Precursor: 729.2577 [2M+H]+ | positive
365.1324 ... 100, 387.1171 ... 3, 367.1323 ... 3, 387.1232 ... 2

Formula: C16H15F3N6O
Instrument: Bruker timsTOF Pro 2
Collision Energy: 20 eV
Ccs: 239.0
